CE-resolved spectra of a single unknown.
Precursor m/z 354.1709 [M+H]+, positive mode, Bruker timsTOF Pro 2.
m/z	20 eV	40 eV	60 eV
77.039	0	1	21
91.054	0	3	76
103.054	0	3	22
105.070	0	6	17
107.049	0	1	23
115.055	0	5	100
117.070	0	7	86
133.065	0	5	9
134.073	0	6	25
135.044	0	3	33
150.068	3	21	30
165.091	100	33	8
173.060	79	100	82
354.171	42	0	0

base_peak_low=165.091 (C10H13O2+); base_peak_high=115.055 (C9H7+)
Main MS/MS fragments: 173.060 C11H9O2+; 165.091 C10H13O2+; 150.068 C9H10O2+; 135.044 C8H7O2+; 134.073 C9H10O+; 117.070 C9H9+; 115.055 C9H7+; 107.049 C7H7O+
Identify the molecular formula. C21H23NO4
Write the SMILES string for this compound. COc1ccc(CCNC(=O)c2oc3ccc(C)cc3c2C)cc1OC
